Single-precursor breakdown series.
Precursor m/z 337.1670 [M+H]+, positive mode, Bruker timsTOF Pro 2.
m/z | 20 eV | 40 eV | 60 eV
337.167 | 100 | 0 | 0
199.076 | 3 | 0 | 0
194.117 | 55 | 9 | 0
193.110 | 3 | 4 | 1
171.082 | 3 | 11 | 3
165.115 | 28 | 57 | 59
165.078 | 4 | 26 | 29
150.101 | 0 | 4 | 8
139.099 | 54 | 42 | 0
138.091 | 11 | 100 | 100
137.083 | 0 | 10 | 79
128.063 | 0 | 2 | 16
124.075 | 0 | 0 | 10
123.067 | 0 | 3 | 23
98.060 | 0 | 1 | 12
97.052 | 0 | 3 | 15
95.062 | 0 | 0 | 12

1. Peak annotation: 171.082 C12H11O+; 165.115 C8H13N4+; 165.078 C7H9N4O+; 139.099 C6H11N4+; 137.083 C6H9N4+; 128.063 C10H8+; 123.067 C5H7N4+; 97.052 C3H5N4+
2. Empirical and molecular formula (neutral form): C19H20N4O2
3. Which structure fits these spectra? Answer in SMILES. CC(Oc1cccc2ccccc12)C(=O)Nc1nnc2n1CCCC2
4. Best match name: 2-(naphthalen-1-yloxy)-N-{5H,6H,7H,8H-[1,2,4]triazolo[4,3-a]pyridin-3-yl}propanamide
